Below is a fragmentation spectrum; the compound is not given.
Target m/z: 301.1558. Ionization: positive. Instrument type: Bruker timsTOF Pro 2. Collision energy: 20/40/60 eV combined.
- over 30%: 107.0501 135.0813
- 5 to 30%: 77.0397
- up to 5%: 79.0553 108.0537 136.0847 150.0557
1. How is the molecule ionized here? [M+H]+
2. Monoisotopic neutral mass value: 300.1474
3. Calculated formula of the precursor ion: C17H21N2O3+
4. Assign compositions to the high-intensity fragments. 135.0813 C9H11O+, 107.0501 C7H7O+, 77.0397 C6H5+
5. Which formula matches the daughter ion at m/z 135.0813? C9H11O+
6. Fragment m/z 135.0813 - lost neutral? C8H10N2O2
7. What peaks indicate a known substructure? 107.0501 = hydroxybenzyl; 77.0397 = phenyl
8. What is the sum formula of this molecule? C17H20N2O3
9. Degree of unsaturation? 9
10. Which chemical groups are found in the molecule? amide, benzene ring, pyridine
11. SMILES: CCOc1ccc(CNC(=O)c2cn(C)c(C)cc2=O)cc1
